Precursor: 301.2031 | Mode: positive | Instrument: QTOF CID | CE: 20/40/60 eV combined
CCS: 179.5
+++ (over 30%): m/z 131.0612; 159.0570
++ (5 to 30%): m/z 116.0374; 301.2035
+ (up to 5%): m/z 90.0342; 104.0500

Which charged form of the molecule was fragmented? [M+H]+. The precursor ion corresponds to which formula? C17H25N4O+. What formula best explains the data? C17H24N4O. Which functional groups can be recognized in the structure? amide, tertiary amine, benzene ring, piperazine, imidazole. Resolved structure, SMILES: c1(C(=O)N2CCN(C(C)CC)CC2)ccc2c(c1)ncn2C.
